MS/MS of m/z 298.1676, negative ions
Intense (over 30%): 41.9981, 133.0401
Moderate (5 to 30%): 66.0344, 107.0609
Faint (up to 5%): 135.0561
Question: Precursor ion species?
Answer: [M-H]-
Question: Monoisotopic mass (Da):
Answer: 299.1746
Question: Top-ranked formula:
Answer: C16H21N5O
Question: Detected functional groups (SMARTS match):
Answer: urea, pyridine, pyrrolidine, pyrazole
Question: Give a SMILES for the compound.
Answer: Cc1cc(NC(=O)N2CCC(Cc3cnn(C)c3)C2)ccn1
Question: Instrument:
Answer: Orbitrap ID-X
Question: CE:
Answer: NCE 60%
